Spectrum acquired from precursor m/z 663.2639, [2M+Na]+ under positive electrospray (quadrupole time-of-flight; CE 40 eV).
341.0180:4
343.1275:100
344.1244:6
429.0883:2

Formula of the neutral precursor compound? C16H20N2O5
Label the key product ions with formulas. 343.1275 C16H20N2NaO5+
